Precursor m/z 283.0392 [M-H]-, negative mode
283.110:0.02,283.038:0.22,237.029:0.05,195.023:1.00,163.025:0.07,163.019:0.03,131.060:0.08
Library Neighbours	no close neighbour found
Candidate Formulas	C9H14F2N2O2S2 (0.0 ppm), C11H12N2O5S (-0.8 ppm), C14H17ClS2 (+1.6 ppm), C10H10FN4O3P (-3.4 ppm), C12H13FN2OS2 (+4.0 ppm); 52 CHNOPSFCl formulas within 10 ppm
Formula	C11H12N2O5S
Groups	carboxylic acid, alcohol, nitrile, sulfonamide, benzene ring
Smiles	OC(=O)C(O)CNS(=O)(=O)c1ccc(C#N)cc1C
Instrument	Bruker timsTOF Pro 2
Collision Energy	20 eV
Ccs	157.0
